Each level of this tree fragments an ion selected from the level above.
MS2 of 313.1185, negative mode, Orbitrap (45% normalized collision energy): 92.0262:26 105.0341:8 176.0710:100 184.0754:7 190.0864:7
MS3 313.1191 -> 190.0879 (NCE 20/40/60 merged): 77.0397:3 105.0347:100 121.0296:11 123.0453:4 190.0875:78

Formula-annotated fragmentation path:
C17H17N2O4- -(C6H5NO2)-> C11H12NO2-
ADDUCT	[M-H]-
FORMULA	C17H18N2O4
SMILES	CC(C)(NC(=O)c1cccc(OCc2cccnc2)c1)C(=O)O
